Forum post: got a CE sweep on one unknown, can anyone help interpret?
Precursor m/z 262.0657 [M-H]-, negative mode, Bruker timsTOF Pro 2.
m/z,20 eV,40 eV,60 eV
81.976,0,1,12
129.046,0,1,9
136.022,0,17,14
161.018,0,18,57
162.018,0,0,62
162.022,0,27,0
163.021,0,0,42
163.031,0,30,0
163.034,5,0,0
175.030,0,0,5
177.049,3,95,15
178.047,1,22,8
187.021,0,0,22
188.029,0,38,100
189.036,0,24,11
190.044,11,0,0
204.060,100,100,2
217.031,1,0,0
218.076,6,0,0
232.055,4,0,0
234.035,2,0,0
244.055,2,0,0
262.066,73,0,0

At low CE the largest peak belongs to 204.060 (C10H10N3S-); by high CE, 188.029 (C9H6N3S-) is largest.
Q: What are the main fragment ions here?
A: 204.060 C10H10N3S-, 190.044 C9H8N3S-, 188.029 C9H6N3S-, 177.049 C9H9N2S-, 161.018 C8H5N2S-
Q: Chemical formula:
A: C12H13N3O2S
Q: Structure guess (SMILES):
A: CCc1cc2c(NC3CCOC3=O)ncnc2s1
